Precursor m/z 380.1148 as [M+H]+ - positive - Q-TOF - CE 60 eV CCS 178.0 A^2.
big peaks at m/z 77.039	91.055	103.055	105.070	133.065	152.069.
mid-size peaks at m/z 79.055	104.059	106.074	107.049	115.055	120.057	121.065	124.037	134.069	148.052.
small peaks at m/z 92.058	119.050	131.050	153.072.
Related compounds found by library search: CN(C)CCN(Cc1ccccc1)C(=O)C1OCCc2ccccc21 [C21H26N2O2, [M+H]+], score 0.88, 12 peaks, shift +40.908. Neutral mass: 379.1065. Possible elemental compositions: C16H20F3NO4S (+2.7 ppm), C12H27Cl2N3O4S (-6.4 ppm), C13H22ClF4N3OS (-8.7 ppm); 125 CHNOPSFCl formulas within 10 ppm. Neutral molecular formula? C16H20F3NO4S. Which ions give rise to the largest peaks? 152.069 C6H9F3N+, 121.065 C8H9O+, 115.055 C9H7+, 105.070 C8H9+, 103.055 C8H7+, 91.055 C7H7+, 79.055 C6H7+, 77.039 C6H5+. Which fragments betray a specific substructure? 91.055 = benzyl/tropylium, 77.039 = phenyl. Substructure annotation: ester, methoxy, sulfonamide, benzene ring, piperidine, trifluoromethyl. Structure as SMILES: COC(=O)CCc1ccc(S(=O)(=O)N2CCCC(C(F)(F)F)C2)cc1.
